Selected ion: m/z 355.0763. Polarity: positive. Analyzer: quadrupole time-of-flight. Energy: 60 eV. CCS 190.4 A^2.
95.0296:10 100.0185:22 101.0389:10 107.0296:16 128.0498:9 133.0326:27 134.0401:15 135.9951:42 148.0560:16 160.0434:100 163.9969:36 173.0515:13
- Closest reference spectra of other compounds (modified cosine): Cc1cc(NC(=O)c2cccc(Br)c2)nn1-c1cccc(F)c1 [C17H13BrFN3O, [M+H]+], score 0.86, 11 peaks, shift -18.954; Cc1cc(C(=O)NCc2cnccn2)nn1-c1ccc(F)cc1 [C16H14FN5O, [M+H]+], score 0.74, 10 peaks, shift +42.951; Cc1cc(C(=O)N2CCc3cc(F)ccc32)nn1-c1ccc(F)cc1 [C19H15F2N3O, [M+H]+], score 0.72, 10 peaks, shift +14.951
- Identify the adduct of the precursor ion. [M+H]+
- Identify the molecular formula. C18H12ClFN4O
- What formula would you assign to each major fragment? 160.0434 C9H5FN2+; 135.9951 C7H3ClN+; 100.0185 C7H2N+
- Groups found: amide; nitrile; benzene ring; pyrazole; aryl fluoride; aryl chloride
- Propose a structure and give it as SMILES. Cc1cc(NC(=O)c2ccc(C#N)c(Cl)c2)nn1-c1cccc(F)c1
